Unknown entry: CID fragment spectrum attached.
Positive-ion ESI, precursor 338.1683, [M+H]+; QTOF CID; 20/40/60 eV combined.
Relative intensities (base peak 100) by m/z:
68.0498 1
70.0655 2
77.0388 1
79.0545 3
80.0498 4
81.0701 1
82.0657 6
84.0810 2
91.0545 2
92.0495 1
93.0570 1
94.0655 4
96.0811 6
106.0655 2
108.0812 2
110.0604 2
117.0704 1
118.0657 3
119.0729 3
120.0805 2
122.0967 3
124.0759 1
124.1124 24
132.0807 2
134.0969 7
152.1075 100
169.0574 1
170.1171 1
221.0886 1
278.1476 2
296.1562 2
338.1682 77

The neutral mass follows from [M+H]+ as 338.1683 - 1.0073 = 337.1610 Da.
Mass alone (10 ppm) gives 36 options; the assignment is C17H21F2N3O2, error +2.5 ppm, RDBE 8.
Main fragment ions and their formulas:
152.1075 C9H14NO+, loss of C8H8F2N2O
134.0969 C9H12N+, loss of C8H10F2N2O2
124.1124 C8H14N+, loss of C9H8F2N2O2
96.0811 C6H10N+, loss of C11H12F2N2O2
94.0655 C6H8N+, loss of C11H14F2N2O2
82.0657 C5H8N+, loss of C12H14F2N2O2
80.0498 C5H6N+, loss of C12H16F2N2O2
Bond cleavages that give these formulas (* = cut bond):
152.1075 *C(=O)C1CCN(C2CC2)CC1
124.1124 *C1CCN(C2CC2)CC1
The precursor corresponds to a C17H21F2N3O2 species with structure c1(NC(=O)C2CCN(C3CC3)CC2)cc(F)c(F)cc1NC(C)=O.
